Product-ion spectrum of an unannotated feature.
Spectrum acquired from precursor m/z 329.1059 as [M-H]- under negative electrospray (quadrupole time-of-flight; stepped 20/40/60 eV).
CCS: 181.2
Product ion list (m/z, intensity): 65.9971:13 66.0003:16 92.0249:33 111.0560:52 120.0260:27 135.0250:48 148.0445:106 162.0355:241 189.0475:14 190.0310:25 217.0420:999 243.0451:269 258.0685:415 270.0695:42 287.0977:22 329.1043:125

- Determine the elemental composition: C16H15FN4O3
- Annotated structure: CC(=O)NCCc1noc(Cc2coc(-c3ccc(F)cc3)n2)n1
- Identity: N-[2-(5-{[2-(4-fluorophenyl)-1,3-oxazol-4-yl]methyl}-1,2,4-oxadiazol-3-yl)ethyl]acetamide
